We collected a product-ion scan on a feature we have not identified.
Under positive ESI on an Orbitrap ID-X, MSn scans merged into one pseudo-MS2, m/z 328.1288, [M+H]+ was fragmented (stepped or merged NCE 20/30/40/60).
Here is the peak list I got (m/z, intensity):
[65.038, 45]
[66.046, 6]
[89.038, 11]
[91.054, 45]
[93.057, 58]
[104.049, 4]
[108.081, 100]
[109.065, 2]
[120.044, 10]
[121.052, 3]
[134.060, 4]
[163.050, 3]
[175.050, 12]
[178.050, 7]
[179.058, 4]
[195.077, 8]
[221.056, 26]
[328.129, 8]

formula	C17H17N3O4
smiles	Cc1ccc(NC(=O)NN=Cc2ccc(OCC(=O)O)cc2)cc1
name	{4-[(E)-{2-[(4-methylphenyl)carbamoyl]hydrazinylidene}methyl]phenoxy}acetic acid
